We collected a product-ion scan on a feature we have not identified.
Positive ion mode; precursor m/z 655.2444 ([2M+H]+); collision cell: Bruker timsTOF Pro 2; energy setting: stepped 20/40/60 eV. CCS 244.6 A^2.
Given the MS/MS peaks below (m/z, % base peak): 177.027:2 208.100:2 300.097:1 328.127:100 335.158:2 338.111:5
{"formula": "C15H16F3N3O2", "smiles": "CCOc1cc(NC(=O)c2cnn(CC(F)(F)F)c2)ccc1C", "name": "N-(3-ethoxy-4-methylphenyl)-1-(2,2,2-trifluoroethyl)-1H-pyrazole-4-carboxamide"}
